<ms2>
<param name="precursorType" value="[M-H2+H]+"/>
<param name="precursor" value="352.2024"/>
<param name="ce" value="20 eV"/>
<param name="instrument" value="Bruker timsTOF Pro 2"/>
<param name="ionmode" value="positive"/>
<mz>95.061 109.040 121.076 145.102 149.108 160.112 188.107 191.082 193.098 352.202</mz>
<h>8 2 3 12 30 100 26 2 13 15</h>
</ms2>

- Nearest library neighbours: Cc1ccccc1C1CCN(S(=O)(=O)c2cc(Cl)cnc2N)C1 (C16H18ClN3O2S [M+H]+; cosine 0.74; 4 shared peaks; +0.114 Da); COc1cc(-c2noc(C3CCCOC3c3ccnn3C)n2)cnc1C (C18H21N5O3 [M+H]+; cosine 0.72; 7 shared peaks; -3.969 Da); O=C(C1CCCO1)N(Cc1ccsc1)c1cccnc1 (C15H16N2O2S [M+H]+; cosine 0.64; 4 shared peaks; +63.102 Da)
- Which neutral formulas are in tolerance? C13H29ClFN7O (+0.5 ppm), C12H29FN7O2P (+1.0 ppm), C21H27N3O2 (+1.3 ppm), C19H32NO3P (-3.4 ppm), C17H23N9 (+8.9 ppm); 31 CHNOPSFCl formulas within 10 ppm
- Deduce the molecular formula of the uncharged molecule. C21H27N3O2
- What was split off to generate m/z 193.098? C11H13N
- What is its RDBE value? 10
- Annotated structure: Cn1cc(C2OCCCC2C(=O)N2Cc3ccccc3C(C)(C)C2)cn1
